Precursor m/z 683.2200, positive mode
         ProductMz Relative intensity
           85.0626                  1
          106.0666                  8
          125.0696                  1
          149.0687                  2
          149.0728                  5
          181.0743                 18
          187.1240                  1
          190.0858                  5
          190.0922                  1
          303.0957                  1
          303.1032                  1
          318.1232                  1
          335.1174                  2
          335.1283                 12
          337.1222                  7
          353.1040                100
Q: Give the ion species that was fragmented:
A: [2M+Na]+
Q: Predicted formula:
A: C16H18N4O2S
Q: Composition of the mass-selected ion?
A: C32H36N8NaO4S2+
Q: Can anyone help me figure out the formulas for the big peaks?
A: 353.1040 C16H18N4NaO2S+, 181.0743 C10H10N2Na+
Q: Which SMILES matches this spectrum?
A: C(CCc1cn[nH]c1)S(=O)(=O)c1nccn1-c1cccc(C)c1
Q: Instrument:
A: Bruker timsTOF Pro 2
Q: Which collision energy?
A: 60 eV
Q: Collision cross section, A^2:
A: 257.0
